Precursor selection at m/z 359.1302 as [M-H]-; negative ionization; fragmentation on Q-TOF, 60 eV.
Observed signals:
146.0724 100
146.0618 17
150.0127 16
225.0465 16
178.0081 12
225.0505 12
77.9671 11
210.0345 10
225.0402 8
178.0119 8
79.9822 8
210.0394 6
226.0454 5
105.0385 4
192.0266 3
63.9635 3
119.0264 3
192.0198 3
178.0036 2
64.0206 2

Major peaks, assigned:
210.0345 C8H8N3O2S-; 178.0081 C7H4N3OS-; 150.0127 C6H4N3S-; 146.0724 C8H8N3-; 77.9671 NO2S-
Neutral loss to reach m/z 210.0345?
C8H11N3
Empirical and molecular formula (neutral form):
C16H20N6O2S
How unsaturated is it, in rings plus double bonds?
10
Structure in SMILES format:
Cc1nn(C)c2ncc(S(=O)(=O)NCC3CCn4ccnc4C3)cc12
